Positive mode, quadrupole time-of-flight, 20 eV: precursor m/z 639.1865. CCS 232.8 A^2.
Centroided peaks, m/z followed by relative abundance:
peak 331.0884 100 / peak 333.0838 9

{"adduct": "[2M+Na]+", "neutral_mass": "308.0983", "formula": "C18H16N2OS"}
